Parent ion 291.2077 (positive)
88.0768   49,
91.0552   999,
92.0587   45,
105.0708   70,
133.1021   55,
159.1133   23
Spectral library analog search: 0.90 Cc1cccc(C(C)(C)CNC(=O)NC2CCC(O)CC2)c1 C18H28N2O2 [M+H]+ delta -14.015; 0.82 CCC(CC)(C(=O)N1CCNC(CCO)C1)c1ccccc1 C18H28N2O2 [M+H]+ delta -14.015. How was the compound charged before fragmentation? [M+H]+. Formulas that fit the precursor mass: C17H26N2O2 (+3.4 ppm), C10H23FN8O (+8.7 ppm), C12H24F2N6 (-9.1 ppm); 9 CHNOPSFCl formulas within 10 ppm. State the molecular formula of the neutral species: C17H26N2O2. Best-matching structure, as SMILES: C(=O)(CN(C)C(c1ccccc1)C(C)C)N1CCOCC1. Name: 2-[methyl(2-methyl-1-phenylpropyl)amino]-1-(morpholin-4-yl)ethan-1-one. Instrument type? Bruker timsTOF Pro 2. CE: 40 eV. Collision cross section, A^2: 171.3.
